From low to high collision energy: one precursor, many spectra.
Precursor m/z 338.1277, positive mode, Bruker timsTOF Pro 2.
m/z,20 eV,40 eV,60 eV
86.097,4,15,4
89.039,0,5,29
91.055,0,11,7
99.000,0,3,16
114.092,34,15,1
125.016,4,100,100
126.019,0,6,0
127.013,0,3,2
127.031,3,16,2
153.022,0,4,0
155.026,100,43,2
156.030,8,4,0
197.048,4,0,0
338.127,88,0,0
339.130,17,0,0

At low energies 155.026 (C8H8ClO+) dominates the spectrum; 125.016 (C7H6Cl+) does so at high energies.
ADDUCT	[M+H]+
FRAGMENTS	155.026 C8H8ClO+; 127.031 C7H8Cl+; 125.016 C7H6Cl+; 114.092 C6H12NO+; 99.000 C5H4Cl+; 91.055 C7H7+; 89.039 C7H5+; 86.097 C5H12N+
FORMULA	C16H20ClN3O3
SMILES	o1nc(Cc2cc(Cl)ccc2OC)nc1C1CN(C)CC(C)O1
